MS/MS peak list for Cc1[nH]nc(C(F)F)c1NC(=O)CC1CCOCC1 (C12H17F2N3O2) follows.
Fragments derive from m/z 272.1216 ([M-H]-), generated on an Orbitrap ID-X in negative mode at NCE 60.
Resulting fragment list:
41.0028 (25), 65.9980 (11), 71.0133 (40), 83.0497 (13), 119.0484 (8), 139.0759 (32), 146.0354 (9), 147.0432 (100)
